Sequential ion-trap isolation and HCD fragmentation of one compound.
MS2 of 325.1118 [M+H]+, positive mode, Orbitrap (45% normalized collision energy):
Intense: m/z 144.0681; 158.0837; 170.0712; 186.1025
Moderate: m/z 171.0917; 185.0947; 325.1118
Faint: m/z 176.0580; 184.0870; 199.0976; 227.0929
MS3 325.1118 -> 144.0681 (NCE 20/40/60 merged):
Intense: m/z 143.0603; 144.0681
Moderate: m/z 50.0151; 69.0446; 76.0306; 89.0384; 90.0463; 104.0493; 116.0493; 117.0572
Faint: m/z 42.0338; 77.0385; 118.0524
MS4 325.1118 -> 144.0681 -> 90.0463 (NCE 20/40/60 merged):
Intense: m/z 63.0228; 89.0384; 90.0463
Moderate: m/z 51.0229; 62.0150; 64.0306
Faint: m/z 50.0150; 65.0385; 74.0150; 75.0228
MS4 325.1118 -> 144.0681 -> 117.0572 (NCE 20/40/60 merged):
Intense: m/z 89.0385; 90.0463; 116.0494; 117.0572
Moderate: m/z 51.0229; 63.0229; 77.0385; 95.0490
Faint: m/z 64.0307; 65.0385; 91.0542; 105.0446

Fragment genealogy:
C17H17N4OS+ -(C8H9N2OS)-> C9H8N2+ -(C2H2N2)-> C7H6+
C17H17N4OS+ -(C8H9N2OS)-> C9H8N2+ -(CHN)-> C8H7N+
{"formula": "C17H16N4OS", "smiles": "c1nccn1-c1ccc(C(C)=NNC(=O)Cc2cccs2)cc1"}
